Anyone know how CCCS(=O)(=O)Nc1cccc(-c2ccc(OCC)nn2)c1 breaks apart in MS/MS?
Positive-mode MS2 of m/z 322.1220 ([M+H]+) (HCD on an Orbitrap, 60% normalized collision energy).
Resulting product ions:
tall: m/z 160.0629,187.0738
medium: m/z 130.0650,131.0728,186.0661,215.1053
short: m/z 131.0604,159.0790,161.0707,172.0504,188.0810,188.0949
